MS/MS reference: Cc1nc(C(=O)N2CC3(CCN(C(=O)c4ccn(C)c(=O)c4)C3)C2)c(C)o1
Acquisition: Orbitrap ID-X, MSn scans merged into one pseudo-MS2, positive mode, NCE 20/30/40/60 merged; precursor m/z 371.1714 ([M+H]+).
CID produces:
tall [above 30% of base peak] at m/z 142.050, 219.113, 231.113, 136.039, 82.029, 54.034, 80.049.
medium [5-30%] at m/z 109.052, 124.039, 42.034, 189.066, 43.018.
